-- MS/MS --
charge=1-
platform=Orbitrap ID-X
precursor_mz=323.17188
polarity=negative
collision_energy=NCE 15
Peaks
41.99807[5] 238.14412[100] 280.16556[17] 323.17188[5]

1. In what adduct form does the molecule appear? [M-H]-
2. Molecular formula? C15H24N4O4
3. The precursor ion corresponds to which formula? C15H23N4O4-
4. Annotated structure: c1(C(CCCC2CCCCC2)CC(=O)NO)nc(C(N)=O)no1
